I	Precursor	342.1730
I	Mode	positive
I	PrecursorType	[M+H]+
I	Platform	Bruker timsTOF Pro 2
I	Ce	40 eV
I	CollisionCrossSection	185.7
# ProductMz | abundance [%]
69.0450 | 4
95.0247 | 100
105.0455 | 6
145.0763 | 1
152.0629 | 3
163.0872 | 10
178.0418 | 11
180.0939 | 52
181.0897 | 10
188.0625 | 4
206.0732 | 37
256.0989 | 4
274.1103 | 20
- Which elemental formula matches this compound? C18H20FN5O
- Structure, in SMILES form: CCn1c(NC(=O)c2ccnn2C2CCCC2)nc2ccc(F)cc21
- What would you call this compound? 1-cyclopentyl-N-(1-ethyl-6-fluoro-1H-1,3-benzodiazol-2-yl)-1H-pyrazole-5-carboxamide
